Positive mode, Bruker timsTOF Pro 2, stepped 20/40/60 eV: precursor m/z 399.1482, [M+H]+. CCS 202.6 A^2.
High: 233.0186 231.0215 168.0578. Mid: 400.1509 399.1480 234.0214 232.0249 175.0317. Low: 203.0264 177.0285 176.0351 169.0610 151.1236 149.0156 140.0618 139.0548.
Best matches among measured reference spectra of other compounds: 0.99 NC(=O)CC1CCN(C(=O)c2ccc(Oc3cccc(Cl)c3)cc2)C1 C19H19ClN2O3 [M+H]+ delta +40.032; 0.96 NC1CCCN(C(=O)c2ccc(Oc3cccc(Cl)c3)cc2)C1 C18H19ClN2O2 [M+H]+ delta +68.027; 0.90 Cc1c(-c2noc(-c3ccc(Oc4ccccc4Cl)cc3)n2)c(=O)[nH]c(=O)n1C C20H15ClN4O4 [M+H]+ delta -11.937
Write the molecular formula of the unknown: C22H23ClN2O3
Annotate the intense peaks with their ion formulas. 231.0215 C13H8ClO2+, 175.0317 C11H8Cl+, 151.1236 C9H15N2+, 139.0548 C11H7+
Structure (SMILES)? c1ccc(Cl)cc1Oc1ccc(C(=O)N2CCC(N3CCCC3=O)CC2)cc1
